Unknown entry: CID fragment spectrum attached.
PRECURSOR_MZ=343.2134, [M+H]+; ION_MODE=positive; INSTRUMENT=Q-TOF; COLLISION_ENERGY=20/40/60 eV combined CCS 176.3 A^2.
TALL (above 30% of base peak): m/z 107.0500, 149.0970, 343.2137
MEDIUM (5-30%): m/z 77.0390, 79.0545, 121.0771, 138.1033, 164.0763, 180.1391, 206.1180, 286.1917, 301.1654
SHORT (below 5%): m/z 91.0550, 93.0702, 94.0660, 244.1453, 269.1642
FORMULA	C19H26N4O2
SMILES	CC(C)Oc1cccc(CN(C)C(=O)NC2CCc3[nH]ncc3C2)c1
